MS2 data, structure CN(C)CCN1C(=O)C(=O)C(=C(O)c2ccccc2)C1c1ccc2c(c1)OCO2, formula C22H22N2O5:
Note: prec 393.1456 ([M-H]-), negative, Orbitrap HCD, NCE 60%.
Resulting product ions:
+ (≤ 5 %): [145.0295, 249.0564]
++ (5–30 %): [93.0344, 176.0634, 177.0712, 193.0661, 195.0816, 222.0690, 223.0769]
+++ (> 30 %): [44.9979, 195.0453, 221.0611]
